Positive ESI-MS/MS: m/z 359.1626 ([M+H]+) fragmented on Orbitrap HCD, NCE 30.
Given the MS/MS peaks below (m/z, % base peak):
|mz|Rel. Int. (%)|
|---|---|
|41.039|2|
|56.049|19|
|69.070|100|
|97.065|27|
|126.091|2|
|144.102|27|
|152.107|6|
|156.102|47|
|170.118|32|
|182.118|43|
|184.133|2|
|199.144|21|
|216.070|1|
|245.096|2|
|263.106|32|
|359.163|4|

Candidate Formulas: C19H22F4O2 (-0.8 ppm), C12H20ClFN10 (+2.3 ppm), C16H29ClF2O2S (+2.3 ppm), C16H26N2O5S (-2.6 ppm); 39 CHNOPSFCl formulas within 5 ppm
Formula: C16H26N2O5S
Precursor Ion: C16H27N2O5S+
Fragments: 263.106 C10H19N2O4S+; 144.102 C7H14NO2+; 97.065 C6H9O+; 69.070 C5H9+; 56.049 C3H6N+
Groups: carboxylic acid; amide; sulfonamide; pyrrolidine
Smiles: CCC1C(C(=O)O)CCN1S(=O)(=O)C1CN(C(=O)C2CCCC2)C1
